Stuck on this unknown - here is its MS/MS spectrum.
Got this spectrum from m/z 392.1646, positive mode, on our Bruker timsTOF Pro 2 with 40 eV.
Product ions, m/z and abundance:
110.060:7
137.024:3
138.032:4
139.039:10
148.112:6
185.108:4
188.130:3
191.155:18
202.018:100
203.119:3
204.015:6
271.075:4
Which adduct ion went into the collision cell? [M+H]+
What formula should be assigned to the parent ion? C19H26N3O4S+
Neutral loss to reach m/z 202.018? C12H18N2
Deduce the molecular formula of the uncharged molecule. C19H25N3O4S
Determine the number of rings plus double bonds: 9
Which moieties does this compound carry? amide; aniline nitrogen; sulfonamide; benzene ring; piperazine; furan
Which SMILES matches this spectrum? Cc1cccc(N2CCN(C(=O)c3c(C)oc(C)c3S(N)(=O)=O)CC2)c1C
